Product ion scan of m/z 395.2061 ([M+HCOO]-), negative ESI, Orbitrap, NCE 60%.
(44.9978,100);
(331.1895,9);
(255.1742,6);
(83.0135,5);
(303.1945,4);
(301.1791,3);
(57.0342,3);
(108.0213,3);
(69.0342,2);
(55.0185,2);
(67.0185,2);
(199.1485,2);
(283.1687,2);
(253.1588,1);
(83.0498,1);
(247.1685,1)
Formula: C20H30O5. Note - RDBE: 6. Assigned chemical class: Lipids and lipid-like molecules > Prenol lipids > Terpene lactones. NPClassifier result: Terpenoids / Diterpenoids / Labdane diterpenoids. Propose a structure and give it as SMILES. C1CC(O)C(C)(CO)C2CCC(=C)C(CC(O)C3=CCOC3=O)C12C.
